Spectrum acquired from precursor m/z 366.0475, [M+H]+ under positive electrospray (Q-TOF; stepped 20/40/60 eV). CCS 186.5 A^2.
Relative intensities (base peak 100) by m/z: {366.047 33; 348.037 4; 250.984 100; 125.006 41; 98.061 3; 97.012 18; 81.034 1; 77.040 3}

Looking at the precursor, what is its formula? C16H16NO5S2+
Which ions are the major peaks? 348.037 C16H14NO4S2+; 250.984 C11H7O3S2+; 125.006 C6H5OS+; 97.012 C5H5S+; 77.040 C6H5+
Candidate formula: C16H15NO5S2
double_bond_equivalents: 10
Translate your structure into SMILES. O=C(O)C1CCN(C(=O)c2ccc(S(=O)(=O)c3ccccc3)s2)C1
